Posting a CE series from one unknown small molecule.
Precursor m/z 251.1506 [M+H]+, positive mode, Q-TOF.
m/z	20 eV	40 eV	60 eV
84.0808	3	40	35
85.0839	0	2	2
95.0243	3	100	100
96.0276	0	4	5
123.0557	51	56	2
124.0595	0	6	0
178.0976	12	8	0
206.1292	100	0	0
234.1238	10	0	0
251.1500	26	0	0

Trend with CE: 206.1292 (C11H16N3O+) dominant early, 95.0243 (C4H3N2O+) dominant late.
{"fragments": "234.1238 C12H16N3O2+; 206.1292 C11H16N3O+; 178.0976 C9H12N3O+; 123.0557 C6H7N2O+; 95.0243 C4H3N2O+; 84.0808 C5H10N+", "formula": "C12H18N4O2", "smiles": "CCn1nccc1C(=O)N1CCCCC1C(N)=O"}
